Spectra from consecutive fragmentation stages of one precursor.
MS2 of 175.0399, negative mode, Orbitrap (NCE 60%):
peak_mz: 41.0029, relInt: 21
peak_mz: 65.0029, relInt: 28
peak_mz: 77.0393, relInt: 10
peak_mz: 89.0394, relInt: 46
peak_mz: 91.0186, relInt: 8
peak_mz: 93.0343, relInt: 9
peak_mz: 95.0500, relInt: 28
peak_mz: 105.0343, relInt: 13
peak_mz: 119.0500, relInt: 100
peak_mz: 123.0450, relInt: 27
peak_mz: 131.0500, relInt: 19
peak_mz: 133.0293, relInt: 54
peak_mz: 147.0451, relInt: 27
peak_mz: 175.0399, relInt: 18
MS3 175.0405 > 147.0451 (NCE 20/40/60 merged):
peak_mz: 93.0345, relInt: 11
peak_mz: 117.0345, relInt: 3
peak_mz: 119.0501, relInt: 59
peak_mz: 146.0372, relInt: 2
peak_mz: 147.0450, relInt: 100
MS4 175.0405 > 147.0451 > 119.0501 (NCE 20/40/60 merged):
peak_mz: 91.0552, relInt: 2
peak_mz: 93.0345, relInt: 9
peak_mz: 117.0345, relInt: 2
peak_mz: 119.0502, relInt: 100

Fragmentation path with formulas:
C10H7O3- -(CO)-> C9H7O2- -(CO)-> C8H7O-
{"adduct": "[M-H]-", "formula": "C10H8O3", "name": "4-methylumbelliferone", "smiles": "Cc1cc(=O)oc2cc(O)ccc12"}
